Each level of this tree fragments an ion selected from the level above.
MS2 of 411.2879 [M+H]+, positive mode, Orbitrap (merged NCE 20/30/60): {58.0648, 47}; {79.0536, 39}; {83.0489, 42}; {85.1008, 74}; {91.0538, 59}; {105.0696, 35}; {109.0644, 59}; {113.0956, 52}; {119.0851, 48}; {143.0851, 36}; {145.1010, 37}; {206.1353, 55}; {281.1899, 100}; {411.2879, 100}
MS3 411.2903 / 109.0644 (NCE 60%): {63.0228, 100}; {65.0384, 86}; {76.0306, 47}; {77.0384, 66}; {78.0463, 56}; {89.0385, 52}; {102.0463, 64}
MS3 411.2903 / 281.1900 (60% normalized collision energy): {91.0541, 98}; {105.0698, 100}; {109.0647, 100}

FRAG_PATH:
C27H39O3+, minus C20H30O2 gives C7H9O+
C27H39O3+, minus C7H14O2 gives C20H25O+
{"formula": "C27H38O3", "class": "Steroids and steroid derivatives / Steroid esters", "smiles": "C#CC1(OC(=O)CCCCCC)CCC2C3CCC4=CC(=O)CCC4C3CCC21C", "name": "norethisteroneenanthate"}
